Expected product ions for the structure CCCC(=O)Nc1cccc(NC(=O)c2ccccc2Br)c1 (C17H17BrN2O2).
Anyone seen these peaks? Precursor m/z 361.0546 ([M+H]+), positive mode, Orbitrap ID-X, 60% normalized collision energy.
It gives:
182.9438 100 C7H4BrO+
110.0597 19
94.0409 8
92.0490 4 C6H6N+
172.9595 3
